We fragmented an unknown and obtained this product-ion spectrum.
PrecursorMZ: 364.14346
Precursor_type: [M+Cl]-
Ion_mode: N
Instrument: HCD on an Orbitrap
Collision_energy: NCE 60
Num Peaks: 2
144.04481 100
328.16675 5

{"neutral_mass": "329.1739", "precursor_ion": "C18H23ClN3O3-", "fragments": "328.16675 C18H22N3O3-, 144.04481 C9H6NO-", "neutral_losses": "ClH (hydrogen chloride) to 328.16675", "formula": "C18H23N3O3", "rdbe": "9", "groups": "amide, tertiary amine, benzene ring, pyridine, morpholine", "smiles": "O=C(NCCCCN1CCOCC1)c1cc(=O)c2ccccc2[nH]1"}
